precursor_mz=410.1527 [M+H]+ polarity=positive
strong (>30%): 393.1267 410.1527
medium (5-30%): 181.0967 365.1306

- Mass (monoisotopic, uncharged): 409.1460
- Formula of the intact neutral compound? C22H23N3O3S
- Anyone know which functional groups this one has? amide; imide; tertiary amine; benzene ring; piperidine
- SMILES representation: c1ccc(Sc2ccccc2)c(N2C(=O)CC(N3CCC(C(N)=O)CC3)C2=O)c1
- Instrument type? Orbitrap ID-X
- Energy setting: NCE 20
